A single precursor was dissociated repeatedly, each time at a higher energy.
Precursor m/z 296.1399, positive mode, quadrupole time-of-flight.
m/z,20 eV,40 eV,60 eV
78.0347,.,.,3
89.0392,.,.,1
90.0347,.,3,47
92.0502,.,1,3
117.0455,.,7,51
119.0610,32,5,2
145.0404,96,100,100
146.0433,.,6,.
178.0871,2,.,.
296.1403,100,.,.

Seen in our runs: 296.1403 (C17H18N3O2+) tops the low-energy scan, 145.0404 (C8H5N2O+) tops the high-energy scan.
Q: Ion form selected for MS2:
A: [M+H]+
Q: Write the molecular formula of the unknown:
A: C17H17N3O2
Q: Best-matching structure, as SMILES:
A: COc1c(C)ccc(NC(=O)c2cnn3ccccc23)c1C
Q: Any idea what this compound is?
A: N-(3-methoxy-2,4-dimethylphenyl)pyrazolo[1,5-a]pyridine-3-carboxamide
